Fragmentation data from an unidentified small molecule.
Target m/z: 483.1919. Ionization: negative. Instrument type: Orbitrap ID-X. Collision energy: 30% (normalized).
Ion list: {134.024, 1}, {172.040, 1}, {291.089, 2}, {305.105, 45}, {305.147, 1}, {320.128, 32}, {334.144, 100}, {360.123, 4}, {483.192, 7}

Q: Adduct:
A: [M-H]-
Q: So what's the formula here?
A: C29H28N2O5
Q: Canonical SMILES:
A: CCOc1ccc2c(c1)c(=O)c(C(=O)c1ccc(CC)cc1)cn2CC(=O)Nc1ccccc1OC
